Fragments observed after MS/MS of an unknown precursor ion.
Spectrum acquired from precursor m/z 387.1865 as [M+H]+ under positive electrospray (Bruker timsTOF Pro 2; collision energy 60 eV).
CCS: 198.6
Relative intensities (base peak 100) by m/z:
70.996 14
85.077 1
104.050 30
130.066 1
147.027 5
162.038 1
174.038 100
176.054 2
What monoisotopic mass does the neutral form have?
386.1776
Elemental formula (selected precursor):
C20H27N4O2S+
Major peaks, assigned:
174.038 C10H8NS+
Which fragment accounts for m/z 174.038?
C10H8NS+
Loss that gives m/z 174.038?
C10H19N3O2
Formula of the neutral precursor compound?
C20H26N4O2S
RDBE:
10
Identify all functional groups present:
tertiary amine; urea; benzene ring; piperazine; thiazole
In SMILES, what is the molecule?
O=C(NC1CCCOC1)N1CCN(Cc2csc(-c3ccccc3)n2)CC1
Identity:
N-(oxan-3-yl)-4-[(2-phenyl-1,3-thiazol-4-yl)methyl]piperazine-1-carboxamide
